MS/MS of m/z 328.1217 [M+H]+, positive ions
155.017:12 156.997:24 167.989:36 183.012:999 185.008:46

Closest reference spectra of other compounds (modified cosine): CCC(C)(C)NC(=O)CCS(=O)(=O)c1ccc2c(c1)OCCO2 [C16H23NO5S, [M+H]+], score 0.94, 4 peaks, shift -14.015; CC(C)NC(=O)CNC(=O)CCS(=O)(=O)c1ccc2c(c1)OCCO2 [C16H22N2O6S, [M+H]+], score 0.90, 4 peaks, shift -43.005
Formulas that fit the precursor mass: C15H21NO5S (+1.2 ppm), C10H22ClN5O3S (+3.8 ppm), C17H23Cl2NO (-3.8 ppm), C15H22ClN3OS (-8.5 ppm), C11H23ClN3O4P (+9.0 ppm); 48 CHNOPSFCl formulas within 10 ppm
Empirical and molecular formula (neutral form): C15H21NO5S
Give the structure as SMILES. CC(C)(C)NC(=O)CCS(=O)(=O)c1ccc2c(c1)OCCO2
Chemical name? N-tert-butyl-3-(2,3-dihydro-1,4-benzodioxine-6-sulfonyl)propanamide
MS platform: Bruker timsTOF Pro 2
CE: 40 eV
Collision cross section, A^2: 180.1
